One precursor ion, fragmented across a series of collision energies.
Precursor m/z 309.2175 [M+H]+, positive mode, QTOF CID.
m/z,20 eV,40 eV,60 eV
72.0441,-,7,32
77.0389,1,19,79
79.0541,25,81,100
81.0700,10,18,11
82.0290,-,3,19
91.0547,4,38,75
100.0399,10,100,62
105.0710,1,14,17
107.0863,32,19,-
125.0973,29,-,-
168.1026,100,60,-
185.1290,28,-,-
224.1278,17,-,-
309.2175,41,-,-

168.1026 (C9H14NO2+) dominates at low energy and 79.0541 (C6H7+) at high energy.
Q: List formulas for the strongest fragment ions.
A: 224.1278 C12H18NO3+; 185.1290 C9H17N2O2+; 168.1026 C9H14NO2+; 125.0973 C8H13O+; 107.0863 C8H11+; 105.0710 C8H9+; 100.0399 C4H6NO2+; 91.0547 C7H7+
Q: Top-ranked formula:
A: C17H28N2O3
Q: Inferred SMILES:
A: O=C(CCC(=O)NC1CCOC(C2CC2)C1)NC1CCCC1
Q: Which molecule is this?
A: N-cyclopentyl-N'-(2-cyclopropyloxan-4-yl)butanediamide
